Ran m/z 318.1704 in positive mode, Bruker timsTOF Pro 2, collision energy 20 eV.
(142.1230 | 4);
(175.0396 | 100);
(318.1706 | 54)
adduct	[M+H]+
formula	C18H23NO4
fragments	175.0396 C10H7O3+; 142.1230 C8H16NO+
groups	carboxylic acid, tertiary amine, benzene ring, furan
smiles	CC(C)C1CN(Cc2ccc3oc(C(=O)O)cc3c2)CCCO1
name	5-{[2-(propan-2-yl)-1,4-oxazepan-4-yl]methyl}-1-benzofuran-2-carboxylic acid
